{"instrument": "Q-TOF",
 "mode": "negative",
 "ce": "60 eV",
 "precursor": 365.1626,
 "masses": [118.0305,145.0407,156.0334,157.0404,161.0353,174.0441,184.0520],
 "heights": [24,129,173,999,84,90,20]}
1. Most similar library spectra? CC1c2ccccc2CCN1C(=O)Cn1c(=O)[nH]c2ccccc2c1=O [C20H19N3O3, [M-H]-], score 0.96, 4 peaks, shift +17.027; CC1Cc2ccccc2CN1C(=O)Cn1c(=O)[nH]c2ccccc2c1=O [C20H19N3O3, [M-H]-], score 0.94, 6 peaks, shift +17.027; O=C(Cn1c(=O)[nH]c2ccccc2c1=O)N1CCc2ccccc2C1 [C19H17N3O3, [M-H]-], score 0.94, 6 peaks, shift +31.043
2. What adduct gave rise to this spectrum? [M-H]-
3. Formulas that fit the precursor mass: C20H22N4O3 (+1.9 ppm), C12H23F5N4O3 (+2.3 ppm), C17H28F2O4S (+6.1 ppm); 66 CHNOPSFCl formulas within 10 ppm
4. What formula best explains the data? C20H22N4O3
5. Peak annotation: 157.0404 C9H5N2O-; 156.0334 C9H4N2O-; 145.0407 C8H5N2O-
6. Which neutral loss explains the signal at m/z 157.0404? C11H16N2O2
7. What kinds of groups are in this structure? amide, primary amine, benzene ring, pyrimidine
8. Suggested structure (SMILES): NCCCN(Cc1ccccc1)C(=O)Cn1c(=O)[nH]c2ccccc2c1=O
9. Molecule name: N-(3-aminopropyl)-N-benzyl-2-(2,4-dioxo-1,2,3,4-tetrahydroquinazolin-3-yl)acetamide
